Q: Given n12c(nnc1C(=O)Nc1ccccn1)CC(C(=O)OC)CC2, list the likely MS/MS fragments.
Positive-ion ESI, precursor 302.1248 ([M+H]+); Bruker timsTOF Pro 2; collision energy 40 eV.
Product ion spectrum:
78.0345 17 C5H4N+
95.0610 4 C5H7N2+
121.0401 86 C6H5N2O+
122.0721 70 C6H8N3+
150.0670 7 C7H8N3O+
182.0928 100 C8H12N3O2+
CCS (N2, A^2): 167.5
